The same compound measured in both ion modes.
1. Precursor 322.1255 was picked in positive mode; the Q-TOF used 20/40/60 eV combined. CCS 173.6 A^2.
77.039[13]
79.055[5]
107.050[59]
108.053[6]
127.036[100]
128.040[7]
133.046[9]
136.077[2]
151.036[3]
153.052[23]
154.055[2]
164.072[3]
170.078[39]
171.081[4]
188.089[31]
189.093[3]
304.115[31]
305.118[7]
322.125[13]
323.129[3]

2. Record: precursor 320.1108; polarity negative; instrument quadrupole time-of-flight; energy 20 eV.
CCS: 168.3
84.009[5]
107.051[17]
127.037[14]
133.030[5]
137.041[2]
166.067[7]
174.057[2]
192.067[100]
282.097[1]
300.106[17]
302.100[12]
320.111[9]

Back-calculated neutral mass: 321.1182 from 322.1255 as [M+H]+; 321.1181 from 320.1108 as [M-H]-.
What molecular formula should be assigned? C17H17F2NO3. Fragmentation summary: from the [M+H]+ precursor, 304.115 C17H16F2NO2+, 188.089 C9H12F2NO+, 170.078 C9H10F2N+, 153.052 C9H7F2+, 127.036 C7H5F2+. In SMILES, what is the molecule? O=C(Cc1cccc(O)c1)NCC(O)Cc1ccc(F)cc1F.
